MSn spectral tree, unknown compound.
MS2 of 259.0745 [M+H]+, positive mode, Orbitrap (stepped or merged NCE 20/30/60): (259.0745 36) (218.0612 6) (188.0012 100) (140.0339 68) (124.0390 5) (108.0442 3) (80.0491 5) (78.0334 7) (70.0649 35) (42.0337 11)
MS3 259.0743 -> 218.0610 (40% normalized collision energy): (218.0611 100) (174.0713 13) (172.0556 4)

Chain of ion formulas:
C10H15N2O4S+ -(CHN2)-> C9H14O4S+
Formula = C10H14N2O4S
Smiles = Cn1cc(S(=O)(=O)N2CCCC2)cc1C(=O)O
